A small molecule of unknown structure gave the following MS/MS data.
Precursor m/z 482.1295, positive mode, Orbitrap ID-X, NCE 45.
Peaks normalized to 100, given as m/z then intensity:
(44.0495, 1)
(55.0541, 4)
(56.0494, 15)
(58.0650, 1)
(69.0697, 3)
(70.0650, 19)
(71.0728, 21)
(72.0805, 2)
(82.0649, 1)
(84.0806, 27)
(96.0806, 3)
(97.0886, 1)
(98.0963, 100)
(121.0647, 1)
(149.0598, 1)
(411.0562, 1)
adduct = [M+H]+
formula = C25H24ClN3O3S
smiles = COc1cc(-n2cnc3cc(-c4ccc(Cl)cc4)sc3c2=O)ccc1OCCN1CCCC1
